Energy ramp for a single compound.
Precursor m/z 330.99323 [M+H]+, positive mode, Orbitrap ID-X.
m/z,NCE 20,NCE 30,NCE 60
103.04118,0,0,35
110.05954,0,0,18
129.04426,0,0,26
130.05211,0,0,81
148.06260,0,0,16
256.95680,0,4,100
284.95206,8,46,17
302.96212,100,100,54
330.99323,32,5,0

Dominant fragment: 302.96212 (C9H8IN2O2+) at low energy, 256.95680 (C8H6IN2+) at high energy.
fragments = 302.96212 C9H8IN2O2+; 284.95206 C9H6IN2O+; 256.95680 C8H6IN2+; 148.06260 C8H8N2O+; 130.05211 C8H6N2+; 129.04426 C8H5N2+
formula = C11H11IN2O2
smiles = CCOC(=O)c1nc2ccc(C)cn2c1I
